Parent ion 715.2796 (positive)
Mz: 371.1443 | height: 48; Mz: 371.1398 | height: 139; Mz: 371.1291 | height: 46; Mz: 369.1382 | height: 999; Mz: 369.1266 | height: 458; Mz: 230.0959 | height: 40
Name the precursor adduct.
[2M+Na]+
Which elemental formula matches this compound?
C17H22N4O2S
Rings/DBs:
9
Give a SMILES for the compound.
Cc1nc(C)c(C(C)NC(=O)c2cccnc2N2CCOCC2)s1
Compound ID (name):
N-[1-(2,4-dimethyl-1,3-thiazol-5-yl)ethyl]-2-(morpholin-4-yl)pyridine-3-carboxamide
Instrument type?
Bruker timsTOF Pro 2
Which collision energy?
stepped 20/40/60 eV
Collision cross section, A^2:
257.4
